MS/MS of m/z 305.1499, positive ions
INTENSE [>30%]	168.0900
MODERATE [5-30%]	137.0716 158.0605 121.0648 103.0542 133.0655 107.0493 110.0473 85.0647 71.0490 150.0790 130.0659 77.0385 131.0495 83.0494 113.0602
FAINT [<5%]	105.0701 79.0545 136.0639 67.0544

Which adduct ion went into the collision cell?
[M+H]+
Candidate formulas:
C16H26ClFS (-0.5 ppm), C16H20N2O4 (+1.0 ppm), C13H21FN2O5 (-2.7 ppm), C12H24F3O3P (+3.6 ppm), C10H22F2N2O6 (-6.5 ppm); 29 CHNOPSFCl formulas within 10 ppm
Anyone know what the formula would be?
C16H20N2O4
Please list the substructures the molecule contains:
alcohol; benzene ring
SMILES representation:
c1cc(CCO)ccc1OCc1nnc(C2CCCOC2)o1
Instrument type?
Bruker timsTOF Pro 2
Which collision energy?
40 eV
Collision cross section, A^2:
169.0
